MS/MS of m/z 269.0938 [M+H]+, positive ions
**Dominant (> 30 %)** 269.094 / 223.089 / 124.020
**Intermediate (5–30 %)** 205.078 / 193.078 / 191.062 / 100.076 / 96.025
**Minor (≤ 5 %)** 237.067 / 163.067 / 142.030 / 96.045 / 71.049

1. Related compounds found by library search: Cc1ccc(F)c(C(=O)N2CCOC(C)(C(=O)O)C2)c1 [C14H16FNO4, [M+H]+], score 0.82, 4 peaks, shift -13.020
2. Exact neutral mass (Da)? 268.0859
3. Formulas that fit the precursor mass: C12H19ClF2S (+0.4 ppm), C12H13FN2O4 (+2.2 ppm), C15H12F4 (-3.7 ppm), C10H18F2N2S2 (-5.3 ppm), C12H16ClF3O (+8.8 ppm); 28 CHNOPSFCl formulas within 10 ppm
4. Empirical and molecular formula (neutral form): C12H13FN2O4
5. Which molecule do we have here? 1-(5-fluoropyridine-2-carbonyl)-3-methoxypyrrolidine-3-carboxylic acid
6. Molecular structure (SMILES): COC1(C(=O)O)CCN(C(=O)c2ccc(F)cn2)C1
7. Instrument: Bruker timsTOF Pro 2
8. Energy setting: 20 eV
9. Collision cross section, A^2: 154.2
